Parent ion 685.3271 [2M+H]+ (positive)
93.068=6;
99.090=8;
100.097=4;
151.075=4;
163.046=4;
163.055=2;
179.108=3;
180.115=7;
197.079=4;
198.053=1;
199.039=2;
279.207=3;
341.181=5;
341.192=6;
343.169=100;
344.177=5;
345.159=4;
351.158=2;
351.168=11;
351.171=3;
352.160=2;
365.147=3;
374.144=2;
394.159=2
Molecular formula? C16H26N2O4S
Exercise: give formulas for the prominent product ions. 151.075 C9H11O2+
Give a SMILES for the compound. CCOc1cc(S(=O)(=O)N2CCN(C)CC2)c(OCC)cc1C
Which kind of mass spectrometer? Bruker timsTOF Pro 2
Which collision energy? 20/40/60 eV combined
